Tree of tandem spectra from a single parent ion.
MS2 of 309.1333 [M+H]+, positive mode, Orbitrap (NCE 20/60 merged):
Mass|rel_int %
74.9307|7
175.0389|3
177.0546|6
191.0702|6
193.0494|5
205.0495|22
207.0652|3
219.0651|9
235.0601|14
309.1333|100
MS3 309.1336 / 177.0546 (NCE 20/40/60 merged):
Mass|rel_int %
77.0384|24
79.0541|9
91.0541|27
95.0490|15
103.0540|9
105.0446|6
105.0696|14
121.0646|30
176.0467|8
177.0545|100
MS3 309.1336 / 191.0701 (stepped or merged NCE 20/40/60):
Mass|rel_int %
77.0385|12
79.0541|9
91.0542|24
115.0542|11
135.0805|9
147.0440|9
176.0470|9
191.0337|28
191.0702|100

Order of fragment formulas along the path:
C16H21O6+, minus C6H12O3 gives C10H9O3+
C16H21O6+, minus C5H10O3 gives C11H11O3+
formula	C16H20O6
name	Ent-toddalolactone
smiles	COc1cc2oc(=O)ccc2c(OC)c1CC(O)C(C)(C)O
main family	Rutaceae
